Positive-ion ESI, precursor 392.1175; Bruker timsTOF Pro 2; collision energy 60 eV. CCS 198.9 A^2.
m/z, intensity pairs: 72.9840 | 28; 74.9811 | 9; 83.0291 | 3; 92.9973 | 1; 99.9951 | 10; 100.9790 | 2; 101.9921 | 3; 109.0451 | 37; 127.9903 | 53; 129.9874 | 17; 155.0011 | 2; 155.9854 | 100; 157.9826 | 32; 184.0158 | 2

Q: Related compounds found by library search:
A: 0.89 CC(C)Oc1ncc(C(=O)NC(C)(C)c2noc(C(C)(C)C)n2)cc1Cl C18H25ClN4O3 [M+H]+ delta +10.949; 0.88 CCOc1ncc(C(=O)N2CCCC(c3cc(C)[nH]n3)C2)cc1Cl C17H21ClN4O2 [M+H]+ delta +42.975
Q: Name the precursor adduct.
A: [M+H]+
Q: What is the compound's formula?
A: C19H19ClFN3O3
Q: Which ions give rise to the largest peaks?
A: 127.9903 C5H3ClNO+; 109.0451 C7H6F+; 99.9951 C4H3ClN+
Q: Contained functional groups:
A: amide, lactam, benzene ring, pyridine, aryl fluoride, aryl chloride
Q: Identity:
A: 5-chloro-6-ethoxy-N-{1-[(4-fluorophenyl)methyl]-2-oxopyrrolidin-3-yl}pyridine-3-carboxamide
Q: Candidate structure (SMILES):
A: CCOc1ncc(C(=O)NC2CCN(Cc3ccc(F)cc3)C2=O)cc1Cl
